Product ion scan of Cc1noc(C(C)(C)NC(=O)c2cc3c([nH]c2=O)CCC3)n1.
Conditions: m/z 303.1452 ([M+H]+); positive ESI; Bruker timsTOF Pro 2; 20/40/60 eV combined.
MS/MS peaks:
big peaks (> 30 %)	162.0556 [C9H8NO2+]
mid-size peaks (5–30 %)	79.0543 134.0605 [C8H8NO+] 219.1135 [C12H15N2O2+] 303.1453 [C15H19N4O3+]
small peaks (≤ 5 %)	77.0386 106.0653 [C7H8N+] 161.0713 [C9H9N2O+]
